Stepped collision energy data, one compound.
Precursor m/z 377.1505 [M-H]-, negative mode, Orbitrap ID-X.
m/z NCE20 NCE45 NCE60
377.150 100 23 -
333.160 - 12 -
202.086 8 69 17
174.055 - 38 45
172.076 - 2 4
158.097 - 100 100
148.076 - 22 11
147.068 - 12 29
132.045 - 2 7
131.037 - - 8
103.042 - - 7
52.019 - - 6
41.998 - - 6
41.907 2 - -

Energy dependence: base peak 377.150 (C22H21N2O4-) at low CE -> 158.097 (C11H12N-) at high CE.
Q: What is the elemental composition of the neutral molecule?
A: C22H22N2O4
Q: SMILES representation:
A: c1cc(CC(=O)N2CCCC3(C2)OC(=O)c2ccccc23)ccc1NC(C)=O
